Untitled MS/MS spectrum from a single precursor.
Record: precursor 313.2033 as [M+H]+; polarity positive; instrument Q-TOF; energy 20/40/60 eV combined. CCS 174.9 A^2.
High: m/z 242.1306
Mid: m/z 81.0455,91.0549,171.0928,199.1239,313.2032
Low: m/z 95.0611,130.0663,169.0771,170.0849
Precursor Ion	C18H25N4O+
Formula	C18H24N4O
Rdbe	9
Smiles	CN(C(=O)NCc1nccn1CCCc1ccccc1)C1CC1
